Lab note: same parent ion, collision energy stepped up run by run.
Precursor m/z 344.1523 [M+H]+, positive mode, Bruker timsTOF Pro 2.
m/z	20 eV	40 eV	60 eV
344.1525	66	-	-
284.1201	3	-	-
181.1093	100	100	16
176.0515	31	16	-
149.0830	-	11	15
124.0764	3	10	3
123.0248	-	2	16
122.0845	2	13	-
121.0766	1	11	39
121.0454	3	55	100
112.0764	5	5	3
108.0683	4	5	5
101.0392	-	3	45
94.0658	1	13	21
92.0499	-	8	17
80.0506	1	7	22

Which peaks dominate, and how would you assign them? 176.0515 C10H7FNO+; 92.0499 C6H6N+
Give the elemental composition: C17H18FN5O2
Compound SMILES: COC1CN(Cc2ncc(-c3cccc(F)c3)o2)CC1c1c[nH]nn1
Structure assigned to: 4-[(3S,4S)-1-{[5-(3-fluorophenyl)-1,3-oxazol-2-yl]methyl}-4-methoxypyrrolidin-3-yl]-1H-1,2,3-triazole
